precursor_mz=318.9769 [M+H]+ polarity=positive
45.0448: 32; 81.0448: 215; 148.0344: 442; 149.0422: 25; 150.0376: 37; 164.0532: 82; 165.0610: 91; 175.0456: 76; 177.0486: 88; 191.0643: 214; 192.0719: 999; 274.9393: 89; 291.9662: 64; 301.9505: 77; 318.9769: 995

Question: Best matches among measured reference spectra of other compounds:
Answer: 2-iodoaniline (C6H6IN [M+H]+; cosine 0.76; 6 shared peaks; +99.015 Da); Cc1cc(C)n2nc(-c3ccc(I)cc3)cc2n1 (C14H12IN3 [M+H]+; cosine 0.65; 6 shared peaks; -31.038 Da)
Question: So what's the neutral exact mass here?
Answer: 317.9688
Question: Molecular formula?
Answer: C10H11IN2S
Question: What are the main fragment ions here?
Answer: 274.9393 C9H8IS+; 192.0719 C10H12N2S+; 191.0643 C10H11N2S+; 177.0486 C9H9N2S+; 165.0610 C9H11NS+; 164.0532 C9H10NS+; 148.0344 C9H8S+; 81.0448 C4H5N2+
Question: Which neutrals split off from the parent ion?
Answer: I (an iodine radical) to 192.0719, HI (hydrogen iodide) to 191.0643
Question: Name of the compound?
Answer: 6-(4-iodo-2,5-dimethyl-3-thienyl)-1,6-dihydropyrimidine
Question: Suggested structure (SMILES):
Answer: Cc1sc(C)c(C2C=CNC=N2)c1I
Question: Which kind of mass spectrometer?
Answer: Orbitrap ID-X
Question: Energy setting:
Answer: NCE 20
